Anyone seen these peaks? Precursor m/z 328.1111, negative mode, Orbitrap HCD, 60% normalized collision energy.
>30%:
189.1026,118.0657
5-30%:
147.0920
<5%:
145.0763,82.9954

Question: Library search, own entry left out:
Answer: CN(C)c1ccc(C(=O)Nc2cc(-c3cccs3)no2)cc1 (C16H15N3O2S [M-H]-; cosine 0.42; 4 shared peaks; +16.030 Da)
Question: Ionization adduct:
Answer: [M-H]-
Question: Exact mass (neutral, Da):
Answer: 329.1198
Question: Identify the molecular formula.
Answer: C17H19N3O2S
Question: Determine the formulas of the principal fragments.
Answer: 189.1026 C11H13N2O-, 147.0920 C9H11N2-, 118.0657 C8H8N-
Question: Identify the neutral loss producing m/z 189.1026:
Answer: C6H5NOS
Question: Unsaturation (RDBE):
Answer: 10
Question: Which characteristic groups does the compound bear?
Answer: amide; urea; benzene ring; thiophene
Question: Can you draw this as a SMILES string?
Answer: CC(=O)N1CCc2ccc(NC(=O)NCc3cccs3)cc2C1
